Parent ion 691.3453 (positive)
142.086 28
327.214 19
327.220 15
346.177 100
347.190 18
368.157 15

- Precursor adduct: [2M+H]+
- Anyone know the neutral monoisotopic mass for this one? 345.1689
- Composition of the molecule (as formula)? C18H23N3O4
- Assign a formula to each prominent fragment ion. 346.177 C18H24N3O4+; 142.086 C7H12NO2+
- Top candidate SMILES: CC1(C)C(=O)Nc2ccccc2N1C(=O)CN1CCCC(C(=O)O)C1
- Instrument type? Bruker timsTOF Pro 2
- CE: 20/40 eV combined
- CCS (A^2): 245.3
